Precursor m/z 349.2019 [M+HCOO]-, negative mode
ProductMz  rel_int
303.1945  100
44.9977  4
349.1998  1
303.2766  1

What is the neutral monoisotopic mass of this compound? 304.2038
Candidate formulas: C19H28O3 (-0.5 ppm), C14H29ClN4O (+2.3 ppm), C13H29N4O2P (+2.9 ppm), C16H29FO4 (-4.2 ppm); 7 CHNOPSFCl formulas within 5 ppm
Write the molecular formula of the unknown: C19H28O3
Biosynthesis-based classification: Polyketides > Aromatic polyketides
Which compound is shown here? Flavoglaucin
Elucidated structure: c1(O)c(CC=C(C)C)cc(O)c(CCCCCCC)c1C=O
Source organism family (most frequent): Trichocomaceae
MS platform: Orbitrap ID-X
Collision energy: NCE 15
